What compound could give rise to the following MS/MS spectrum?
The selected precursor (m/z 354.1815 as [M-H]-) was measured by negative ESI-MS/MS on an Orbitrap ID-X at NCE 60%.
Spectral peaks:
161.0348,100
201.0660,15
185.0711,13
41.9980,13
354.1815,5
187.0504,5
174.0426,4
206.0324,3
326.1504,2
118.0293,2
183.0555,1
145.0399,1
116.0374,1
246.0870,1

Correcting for [M-H]-, the parent compound comes out at 354.1815 + 1.0073 = 355.1888 Da.
A 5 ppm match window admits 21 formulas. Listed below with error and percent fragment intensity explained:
C14H26N7O2P +0.6 ppm, 96%
C13H22FN9O2 +2.0 ppm, 96%
C20H25N3O3 -2.3 ppm, 97%
Fragments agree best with C20H25N3O3, which has 10 rings plus double bonds and a -2.3 ppm error.
Can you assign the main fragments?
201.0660 C11H9N2O2-, loss of C9H15NO
187.0504 C10H7N2O2-, loss of C10H17NO
185.0711 C11H9N2O-, loss of C9H15NO2
161.0348 C8H5N2O2-, loss of C12H19NO
41.9980 CNO-, loss of C19H24N2O2; cyanate
ID: O=C(CCCn1c(=O)[nH]c2ccccc2c1=O)NCCC1=CCCCC1  FORMULA: C20H25N3O3
